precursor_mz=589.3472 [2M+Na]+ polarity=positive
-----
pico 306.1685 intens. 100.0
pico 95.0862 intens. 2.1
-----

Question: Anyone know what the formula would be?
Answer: C15H25NO4
Question: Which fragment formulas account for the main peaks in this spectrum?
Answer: 306.1685 C15H25NNaO4+
Question: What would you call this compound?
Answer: 1-[1-(2-methoxyethyl)cyclopentanecarbonyl]piperidine-4-carboxylic acid
Question: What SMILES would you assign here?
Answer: OC(=O)C1CCN(C(=O)C2(CCOC)CCCC2)CC1
Question: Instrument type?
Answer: Bruker timsTOF Pro 2
Question: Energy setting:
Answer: 20/40/60 eV combined
Question: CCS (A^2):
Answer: 233.3
